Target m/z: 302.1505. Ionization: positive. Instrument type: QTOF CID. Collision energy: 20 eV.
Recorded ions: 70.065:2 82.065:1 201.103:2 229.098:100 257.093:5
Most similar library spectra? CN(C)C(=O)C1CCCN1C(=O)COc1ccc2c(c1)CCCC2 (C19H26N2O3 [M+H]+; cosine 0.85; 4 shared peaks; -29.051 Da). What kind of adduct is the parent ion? [M+H]+. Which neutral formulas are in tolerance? C8H21ClFN7O2 (+1.0 ppm), C13H20FN3O4 (-1.9 ppm), C16H19N3O3 (+1.9 ppm), C13H26ClF2NS (-3.4 ppm), C9H24N3O6P (+9.8 ppm); 30 CHNOPSFCl formulas within 10 ppm. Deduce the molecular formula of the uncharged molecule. C16H19N3O3. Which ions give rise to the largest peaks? 257.093 C14H13N2O3+, 229.098 C13H13N2O2+. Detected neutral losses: C2H7N (dimethylamine or ethylamine) to 257.093. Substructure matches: amide, nitrile, benzene ring, pyrrolidine. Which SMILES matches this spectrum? CN(C)C(=O)C1CCCN1C(=O)COc1ccccc1C#N.
